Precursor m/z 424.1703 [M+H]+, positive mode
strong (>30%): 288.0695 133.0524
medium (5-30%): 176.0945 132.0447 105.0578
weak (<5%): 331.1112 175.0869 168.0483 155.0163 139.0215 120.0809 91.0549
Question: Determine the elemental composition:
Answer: C23H25N3O3S
Question: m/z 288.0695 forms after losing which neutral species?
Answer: C8H12N2
Question: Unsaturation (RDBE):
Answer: 13
Question: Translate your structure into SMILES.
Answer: C(=O)(c1ccc(N(C)S(=O)(=O)c2ccc(C)cc2)cc1)N1CCn2cccc2C1C
Question: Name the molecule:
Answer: N,4-dimethyl-N-(4-{1-methyl-1H,2H,3H,4H-pyrrolo[1,2-a]pyrazine-2-carbonyl}phenyl)benzene-1-sulfonamide
Question: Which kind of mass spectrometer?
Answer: Bruker timsTOF Pro 2
Question: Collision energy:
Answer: 40 eV
Question: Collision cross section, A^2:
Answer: 208.7
